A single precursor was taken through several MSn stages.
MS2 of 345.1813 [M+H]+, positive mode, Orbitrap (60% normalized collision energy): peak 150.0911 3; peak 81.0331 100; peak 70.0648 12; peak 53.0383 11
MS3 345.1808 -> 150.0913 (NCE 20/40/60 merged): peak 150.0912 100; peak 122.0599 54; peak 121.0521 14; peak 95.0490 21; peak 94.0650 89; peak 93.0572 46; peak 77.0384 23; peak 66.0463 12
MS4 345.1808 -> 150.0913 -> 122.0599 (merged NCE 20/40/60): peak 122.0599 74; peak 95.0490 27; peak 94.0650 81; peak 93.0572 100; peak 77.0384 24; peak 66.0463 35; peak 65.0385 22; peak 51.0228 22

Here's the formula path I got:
C19H25N2O4+ -(C10H13NO3)-> C9H12NO+ -(C2H4)-> C7H8NO+
Formula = C19H24N2O4
Smiles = CCOc1ccccc1NC(=O)N(Cc1ccco1)C1CCOCC1
